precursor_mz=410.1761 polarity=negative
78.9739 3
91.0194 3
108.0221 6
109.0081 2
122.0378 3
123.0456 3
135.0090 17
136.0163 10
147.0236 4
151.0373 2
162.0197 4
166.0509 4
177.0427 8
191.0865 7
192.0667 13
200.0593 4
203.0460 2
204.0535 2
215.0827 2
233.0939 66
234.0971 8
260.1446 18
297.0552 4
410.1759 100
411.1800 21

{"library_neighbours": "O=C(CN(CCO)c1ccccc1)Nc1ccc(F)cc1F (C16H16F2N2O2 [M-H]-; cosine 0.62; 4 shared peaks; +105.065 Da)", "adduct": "[M-H]-", "neutral_mass": "411.1828", "candidate_formulas": "C19H29N3O5S (+1.4 ppm), C14H24F3N7O4 (-2.0 ppm), C14H30ClN7O3S (+3.5 ppm); 103 CHNOPSFCl formulas within 10 ppm", "formula": "C19H29N3O5S", "fragments": "233.0939 C12H13N2O3-, 192.0667 C10H10NO3-, 177.0427 C9H7NO3-, 166.0509 C8H8NO3-, 135.0090 C7H3O3-", "groups": "amide; phenol; methoxy; sulfonamide; benzene ring; piperazine", "smiles": "COc1ccc(C(=O)N2CCN(S(=O)(=O)N(C)C3CCCCC3)CC2)c(O)c1", "instrument": "Bruker timsTOF Pro 2", "collision_energy": "20/40/60 eV combined", "ccs": "198.9"}
